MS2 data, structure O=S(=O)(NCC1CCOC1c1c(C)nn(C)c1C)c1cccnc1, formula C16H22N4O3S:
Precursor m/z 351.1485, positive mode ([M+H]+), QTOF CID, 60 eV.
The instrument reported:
```
78.035   100
79.043   52
111.093   26
137.108   21
135.093   15
179.119   12
83.050   11
149.108   9
123.093   9
139.087   8
151.124   7
171.023   7
109.078   5
141.997   5
144.012   5
150.115   4
```
CCS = 177.3
